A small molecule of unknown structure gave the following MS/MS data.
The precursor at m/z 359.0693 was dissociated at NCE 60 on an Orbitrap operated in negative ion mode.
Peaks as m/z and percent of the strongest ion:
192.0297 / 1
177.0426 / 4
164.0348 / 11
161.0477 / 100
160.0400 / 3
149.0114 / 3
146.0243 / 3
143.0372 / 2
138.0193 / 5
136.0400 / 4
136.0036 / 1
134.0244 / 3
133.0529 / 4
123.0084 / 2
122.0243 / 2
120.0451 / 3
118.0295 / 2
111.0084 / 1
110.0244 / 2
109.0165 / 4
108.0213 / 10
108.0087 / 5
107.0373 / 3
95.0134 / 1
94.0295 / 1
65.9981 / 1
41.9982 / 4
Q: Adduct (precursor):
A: [M-H]-
Q: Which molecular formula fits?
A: C17H16N2O5S
Q: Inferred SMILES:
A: CC1Oc2ccc(S(=O)(=O)N3CCOc4ccccc43)cc2NC1=O
Q: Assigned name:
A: 6-(2,3-dihydro-4H-1,4-benzoxazin-4-ylsulfonyl)-2-methyl-2H-1,4-benzoxazin-3(4H)-one
